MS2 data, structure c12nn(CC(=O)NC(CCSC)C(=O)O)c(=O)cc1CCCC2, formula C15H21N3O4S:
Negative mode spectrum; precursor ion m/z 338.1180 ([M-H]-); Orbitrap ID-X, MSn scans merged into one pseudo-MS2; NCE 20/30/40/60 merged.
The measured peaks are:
strong (>30%): 46.996 338.116 149.071 148.043 135.068 163.087
medium (5-30%): 93.034 136.076 159.059 41.998 174.022 290.113 191.081 126.019 121.065 147.056
